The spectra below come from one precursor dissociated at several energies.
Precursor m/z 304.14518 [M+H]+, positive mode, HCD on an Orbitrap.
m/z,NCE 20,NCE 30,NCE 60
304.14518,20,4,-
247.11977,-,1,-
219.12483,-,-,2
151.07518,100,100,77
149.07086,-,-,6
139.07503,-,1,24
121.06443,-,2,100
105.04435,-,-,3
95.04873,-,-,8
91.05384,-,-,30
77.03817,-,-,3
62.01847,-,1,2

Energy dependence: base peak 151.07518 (C9H11O2+) at low CE -> 121.06443 (C8H9O+) at high CE.
Fragment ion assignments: 151.07518 C9H11O2+, 139.07503 C8H11O2+, 121.06443 C8H9O+, 91.05384 C7H7+. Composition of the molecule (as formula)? C16H18FN3O2. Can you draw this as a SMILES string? COc1ccc(CNc2ncnc(C3CC3)c2F)c(OC)c1. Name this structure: 6-Cyclopropyl-N-[(2,4-dimethoxyphenyl)methyl]-5-fluoropyrimidin-4-amine.
